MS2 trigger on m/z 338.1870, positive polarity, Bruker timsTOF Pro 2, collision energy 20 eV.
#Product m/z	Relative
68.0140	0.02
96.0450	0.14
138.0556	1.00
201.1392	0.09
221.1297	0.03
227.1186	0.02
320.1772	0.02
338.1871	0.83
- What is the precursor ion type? [M+H]+
- Neutral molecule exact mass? 337.1790
- Write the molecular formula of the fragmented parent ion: C20H24N3O2+
- Which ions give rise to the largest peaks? 201.1392 C13H17N2+; 138.0556 C7H8NO2+; 96.0450 C5H6NO+
- State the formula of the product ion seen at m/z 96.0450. C5H6NO+
- Fragment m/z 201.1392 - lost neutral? C7H7NO2
- From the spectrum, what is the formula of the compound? C20H23N3O2
- Total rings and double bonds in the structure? 11
- Structural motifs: amide; benzene ring; indole; piperidine
- In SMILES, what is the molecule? CCc1noc(C)c1C(=O)N1CCC(c2cc3ccccc3[nH]2)CC1
